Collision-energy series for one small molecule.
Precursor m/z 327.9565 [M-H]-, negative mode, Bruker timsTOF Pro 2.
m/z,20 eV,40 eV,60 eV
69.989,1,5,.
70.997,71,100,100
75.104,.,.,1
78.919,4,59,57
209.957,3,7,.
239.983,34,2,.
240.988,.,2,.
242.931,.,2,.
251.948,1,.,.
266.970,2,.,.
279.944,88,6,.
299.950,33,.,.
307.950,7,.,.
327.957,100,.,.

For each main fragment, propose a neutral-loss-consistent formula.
78.919 Br-
Neutral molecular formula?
C11H9BrFN3OS
SMILES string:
Fc1c(NC(=O)c2snnc2C)ccc(Br)c1C
